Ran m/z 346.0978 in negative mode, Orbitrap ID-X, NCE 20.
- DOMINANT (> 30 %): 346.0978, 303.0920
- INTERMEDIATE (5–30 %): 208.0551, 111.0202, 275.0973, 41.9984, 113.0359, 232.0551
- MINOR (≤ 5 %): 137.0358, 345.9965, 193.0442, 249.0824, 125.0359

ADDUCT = [M-H]-
FORMULA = C15H17N5O3S
SMILES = Cc1sc2nc(CN3CCN4C(=O)NC(=O)C4C3)[nH]c(=O)c2c1C
